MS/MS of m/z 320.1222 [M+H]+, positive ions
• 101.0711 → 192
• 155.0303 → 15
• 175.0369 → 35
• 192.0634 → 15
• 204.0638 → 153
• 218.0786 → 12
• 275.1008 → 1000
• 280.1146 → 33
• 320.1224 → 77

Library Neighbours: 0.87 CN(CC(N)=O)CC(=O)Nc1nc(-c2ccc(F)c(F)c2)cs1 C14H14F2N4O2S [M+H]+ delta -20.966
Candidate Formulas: C13H16F3N3O3 (+1.7 ppm), C7H17F3N7O2P (+4.9 ppm), C21H18ClN (+6.7 ppm), C12H22N3O3PS (+9.3 ppm); 47 CHNOPSFCl formulas within 10 ppm
Formula: C13H16F3N3O3
Precursor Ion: C13H17F3N3O3+
Fragments: 275.1008 C12H14F3N2O2+, 204.0638 C9H9F3NO+, 175.0369 C8H6F3O+, 101.0711 C4H9N2O+
Neutral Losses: CH3NO (formamide (or NH3 + CO)) to 275.1008
Groups: amide; tertiary amine; benzene ring; trifluoromethyl
Smiles: c1cccc(OC(F)(F)F)c1CNC(=O)CN(C)CC(N)=O
Instrument: Bruker timsTOF Pro 2
Collision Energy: 20 eV
Ccs: 169.5
